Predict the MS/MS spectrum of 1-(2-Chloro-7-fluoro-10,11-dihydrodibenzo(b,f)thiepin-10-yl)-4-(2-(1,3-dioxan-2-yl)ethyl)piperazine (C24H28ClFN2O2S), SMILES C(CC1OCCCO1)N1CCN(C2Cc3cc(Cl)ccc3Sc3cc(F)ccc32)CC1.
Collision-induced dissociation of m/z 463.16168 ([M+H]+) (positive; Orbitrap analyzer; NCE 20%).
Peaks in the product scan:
<ms2>
  <pt moz="99.09156" rel="5" assignment="C5H11N2+"/>
  <pt moz="199.14412" rel="4" assignment="C10H19N2O2+"/>
  <pt moz="201.15982" rel="23" assignment="C10H21N2O2+"/>
  <pt moz="263.00925" rel="100" assignment="C14H9ClFS+"/>
  <pt moz="463.16232" rel="20" assignment="C24H29ClFN2O2S+"/>
</ms2>
